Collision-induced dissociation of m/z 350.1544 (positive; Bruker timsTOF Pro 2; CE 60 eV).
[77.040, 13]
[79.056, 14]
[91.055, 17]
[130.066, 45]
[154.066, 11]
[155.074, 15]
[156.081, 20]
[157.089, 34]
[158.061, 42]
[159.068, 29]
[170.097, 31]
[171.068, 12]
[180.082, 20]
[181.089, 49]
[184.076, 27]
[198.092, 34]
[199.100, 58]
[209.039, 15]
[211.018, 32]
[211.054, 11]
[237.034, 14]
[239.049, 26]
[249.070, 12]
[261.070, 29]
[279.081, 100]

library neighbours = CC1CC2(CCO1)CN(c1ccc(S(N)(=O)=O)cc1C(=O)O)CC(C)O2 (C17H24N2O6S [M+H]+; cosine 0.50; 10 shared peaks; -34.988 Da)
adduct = [M+H]+
neutral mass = 349.1460
candidate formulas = C12H26F3N3OS2 (+0.5 ppm), C17H23N3O3S (+3.2 ppm), C11H26Cl2FN5O2 (+6.8 ppm); 58 CHNOPSFCl formulas within 10 ppm
formula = C17H23N3O3S
smiles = c1cc(N2CCCC3(CC=CCC3)C2)c(C(N)=O)cc1S(N)(=O)=O
